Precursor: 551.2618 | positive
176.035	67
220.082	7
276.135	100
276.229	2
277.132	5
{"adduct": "[2M+H]+", "formula": "C14H17N3O3", "fragments": "276.135 C14H18N3O3+, 176.035 C9H6NO3+", "smiles": "CC1CN(C(=O)c2cccc3c2OCC(=O)N3)CCN1", "instrument": "Bruker timsTOF Pro 2", "collision_energy": "stepped 20/40/60 eV", "ccs": "228.5"}
